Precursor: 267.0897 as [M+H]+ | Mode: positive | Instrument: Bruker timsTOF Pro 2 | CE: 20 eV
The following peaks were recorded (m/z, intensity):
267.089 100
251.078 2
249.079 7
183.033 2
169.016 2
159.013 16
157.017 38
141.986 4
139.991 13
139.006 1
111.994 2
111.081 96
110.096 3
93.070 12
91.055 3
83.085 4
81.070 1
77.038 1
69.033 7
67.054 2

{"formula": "C13H15ClN2O2", "groups": "amide; pyridine; aryl chloride", "name": "5-chloro-N-{2-oxabicyclo[4.2.0]octan-7-yl}pyridine-2-carboxamide", "smiles": "O=C(NC1CC2OCCCC12)c1ccc(Cl)cn1"}
